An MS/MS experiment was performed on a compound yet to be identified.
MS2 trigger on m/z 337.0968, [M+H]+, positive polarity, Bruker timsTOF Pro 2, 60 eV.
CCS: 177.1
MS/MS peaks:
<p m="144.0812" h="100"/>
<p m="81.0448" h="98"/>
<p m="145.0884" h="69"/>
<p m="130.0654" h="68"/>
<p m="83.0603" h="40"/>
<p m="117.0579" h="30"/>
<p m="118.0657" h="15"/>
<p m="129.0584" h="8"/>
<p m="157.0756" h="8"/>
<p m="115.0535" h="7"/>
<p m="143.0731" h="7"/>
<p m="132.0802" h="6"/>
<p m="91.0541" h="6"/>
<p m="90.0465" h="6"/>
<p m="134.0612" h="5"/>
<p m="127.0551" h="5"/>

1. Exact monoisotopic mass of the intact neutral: 336.0892
2. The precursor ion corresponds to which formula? C14H17N4O4S+
3. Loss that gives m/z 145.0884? C4H6N3O4S
4. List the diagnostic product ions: 91.0541 = benzyl/tropylium
5. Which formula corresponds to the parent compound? C14H16N4O4S
6. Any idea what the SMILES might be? Cn1nccc1S(=O)(=O)N1CCCCc2cc([N+](=O)[O-])ccc21
